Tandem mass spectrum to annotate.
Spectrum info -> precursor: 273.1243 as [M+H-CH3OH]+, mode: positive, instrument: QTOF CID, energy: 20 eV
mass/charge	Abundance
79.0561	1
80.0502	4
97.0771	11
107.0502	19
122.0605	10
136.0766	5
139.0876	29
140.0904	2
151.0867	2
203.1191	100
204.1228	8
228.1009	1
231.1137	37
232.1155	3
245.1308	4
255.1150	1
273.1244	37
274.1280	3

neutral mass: 304.1423
precursor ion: C15H17N2O3+
fragments: 231.1137 C13H15N2O2+, 203.1191 C12H15N2O+, 139.0876 C7H11N2O+
formula: C16H20N2O4
rdbe: 8
groups: amide; lactam; phenol; methoxy; benzene ring; pyrrolidine
smiles: COC(C(=O)N1C2CCC1CC(=O)NC2)c1ccc(O)cc1
name: 9-[2-(4-hydroxyphenyl)-2-methoxyacetyl]-3,9-diazabicyclo[4.2.1]nonan-4-one
